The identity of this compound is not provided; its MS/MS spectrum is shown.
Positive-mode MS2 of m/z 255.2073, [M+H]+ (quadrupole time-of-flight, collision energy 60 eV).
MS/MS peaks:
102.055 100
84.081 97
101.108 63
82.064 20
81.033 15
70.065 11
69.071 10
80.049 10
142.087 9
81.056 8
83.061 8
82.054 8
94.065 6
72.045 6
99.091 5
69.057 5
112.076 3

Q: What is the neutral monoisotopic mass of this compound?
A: 254.1994
Q: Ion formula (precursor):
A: C14H27N2O2+
Q: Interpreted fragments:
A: 102.055 C4H8NO2+; 101.108 C5H13N2+; 84.081 C5H10N+; 82.064 C5H8N+; 81.033 C5H5O+; 80.049 C5H6N+; 70.065 C4H8N+; 69.071 C5H9+
Q: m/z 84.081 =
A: C5H10N+
Q: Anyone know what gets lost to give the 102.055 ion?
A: C10H19N
Q: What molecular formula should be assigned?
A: C14H26N2O2
Q: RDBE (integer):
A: 3
Q: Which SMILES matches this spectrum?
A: CC1CCCC(OCC(=O)N2CCNCC2C)C1
